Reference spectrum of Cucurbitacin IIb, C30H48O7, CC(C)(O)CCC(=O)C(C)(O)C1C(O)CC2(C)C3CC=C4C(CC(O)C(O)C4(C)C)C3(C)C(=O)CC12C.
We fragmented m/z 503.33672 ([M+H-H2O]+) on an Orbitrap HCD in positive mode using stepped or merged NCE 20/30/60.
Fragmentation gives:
69.06968	20	C5H9+
95.08536	37	C7H11+
107.08538	16	C8H11+
113.09591	100	C7H13O+
123.08030	17	C8H11O+
141.09089	17	C8H13O2+
149.09600	13	C10H13O+
167.10661	21	C10H15O2+
335.22171	39	C20H31O4+
449.30457	24	C30H41O3+
467.31502	29	C30H43O4+
485.32545	34	C30H45O5+
